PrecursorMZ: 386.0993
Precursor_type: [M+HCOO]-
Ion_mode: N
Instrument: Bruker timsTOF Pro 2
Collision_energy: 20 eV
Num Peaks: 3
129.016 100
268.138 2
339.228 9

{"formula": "C15H17F2N3O2S", "fragments": "129.016 C6H3F2O-", "rdbe": "8", "smiles": "Cc1nc(CNC(=O)NCCOc2ccc(F)cc2F)sc1C"}
